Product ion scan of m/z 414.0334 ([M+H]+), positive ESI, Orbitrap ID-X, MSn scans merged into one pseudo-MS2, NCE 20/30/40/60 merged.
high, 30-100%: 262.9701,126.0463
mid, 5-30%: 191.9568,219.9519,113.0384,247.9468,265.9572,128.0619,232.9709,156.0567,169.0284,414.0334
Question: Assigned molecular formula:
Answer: C20H16BrNO4
Question: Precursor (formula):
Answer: C20H17BrNO4+
Question: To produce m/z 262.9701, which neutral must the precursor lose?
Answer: C8H9NO2
Question: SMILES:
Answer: O1CCOc2ccc(NC(=O)c3cc4ccccc4c(Br)c3OC)cc21
